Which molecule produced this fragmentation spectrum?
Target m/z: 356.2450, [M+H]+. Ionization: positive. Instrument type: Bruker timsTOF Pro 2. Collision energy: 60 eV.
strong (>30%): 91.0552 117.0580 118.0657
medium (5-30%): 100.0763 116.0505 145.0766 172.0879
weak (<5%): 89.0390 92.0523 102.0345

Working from [M+H]+: M = 356.2450 - 1.0073 = 355.2377 Da.
Within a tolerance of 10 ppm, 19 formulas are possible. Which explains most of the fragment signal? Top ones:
C20H29N5O +1.4 ppm, 99%
C17H30FN5O2 -1.8 ppm, 79%
C18H34N3O2P -3.2 ppm, 77%
C17H33N5OS -8.0 ppm, 79%
C20H34FNOS +9.0 ppm, 79%
We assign C20H29N5O, which fits the MS/MS peaks best (+1.4 ppm; RDBE = 9).
Explaining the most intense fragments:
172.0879 C10H10N3+, loss of C10H20N2O
118.0657 C8H8N+, loss of C12H22N4O
117.0580 C8H7N+, loss of C12H23N4O
116.0505 C8H6N+, loss of C12H24N4O
100.0763 C5H10NO+, loss of C15H20N4; methylene-morpholinium
91.0552 C7H7+, loss of C13H23N5O; benzyl/tropylium
Rough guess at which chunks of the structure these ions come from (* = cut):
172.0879 *Cc1ccc(-n2cncn2)c(C)c1
100.0763 *CN1CCOCC1
91.0552 *c1ccc(*)c(C)c1
Hit: 4-[(1-{[3-methyl-4-(1H-1,2,4-triazol-1-yl)phenyl]methyl}piperidin-3-yl)methyl]morpholine, C20H29N5O, Cc1cc(CN2CCCC(CN3CCOCC3)C2)ccc1-n1cncn1
Stereo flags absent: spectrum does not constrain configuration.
